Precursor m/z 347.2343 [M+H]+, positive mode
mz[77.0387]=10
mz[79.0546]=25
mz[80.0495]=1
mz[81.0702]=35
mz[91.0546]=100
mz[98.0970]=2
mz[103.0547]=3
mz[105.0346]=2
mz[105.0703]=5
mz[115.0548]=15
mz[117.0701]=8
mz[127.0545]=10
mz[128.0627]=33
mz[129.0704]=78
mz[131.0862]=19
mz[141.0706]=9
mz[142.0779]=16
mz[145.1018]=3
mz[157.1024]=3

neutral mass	346.2256
formula	C20H30N2O3
diagnostic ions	77.0387 = phenyl
groups	methoxy; urea; benzene ring
smiles	COCC1(CNC(=O)NCC2(c3ccccc3)CCOCC2)CCC1
instrument	Bruker timsTOF Pro 2
collision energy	60 eV
